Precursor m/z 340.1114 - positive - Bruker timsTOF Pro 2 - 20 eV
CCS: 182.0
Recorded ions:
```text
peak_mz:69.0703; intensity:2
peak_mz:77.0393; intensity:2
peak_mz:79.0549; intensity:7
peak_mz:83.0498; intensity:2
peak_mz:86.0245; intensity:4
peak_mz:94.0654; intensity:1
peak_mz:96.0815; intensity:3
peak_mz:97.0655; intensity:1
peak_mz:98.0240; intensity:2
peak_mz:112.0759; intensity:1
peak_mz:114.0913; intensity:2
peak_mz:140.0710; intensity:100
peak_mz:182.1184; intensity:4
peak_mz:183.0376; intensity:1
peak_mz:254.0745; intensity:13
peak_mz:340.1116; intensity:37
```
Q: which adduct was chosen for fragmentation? [M+H]+. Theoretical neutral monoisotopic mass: 339.1037. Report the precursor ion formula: C17H20ClFNO3+. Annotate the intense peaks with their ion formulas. 254.0745 C13H14ClFNO+, 140.0710 C7H10NO2+. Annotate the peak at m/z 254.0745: C13H14ClFNO+. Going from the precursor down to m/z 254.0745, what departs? C4H6O2. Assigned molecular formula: C17H19ClFNO3. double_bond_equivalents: 8. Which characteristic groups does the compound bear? amide, alcohol, benzene ring, aryl fluoride, aryl chloride. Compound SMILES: O=C(C1CCOC1c1ccc(Cl)c(F)c1)N1CC(O)(C2CC2)C1.
